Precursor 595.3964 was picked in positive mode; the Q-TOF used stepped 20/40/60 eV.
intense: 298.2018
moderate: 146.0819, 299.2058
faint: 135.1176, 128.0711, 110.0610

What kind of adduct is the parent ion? [2M+H]+
Assigned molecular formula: C16H27NO4
Can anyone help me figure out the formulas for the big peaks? 298.2018 C16H28NO4+; 146.0819 C6H12NO3+; 135.1176 C10H15+
SMILES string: C1CC(O)(C(=O)O)CCN1C(=O)CCCC1CCCCC1
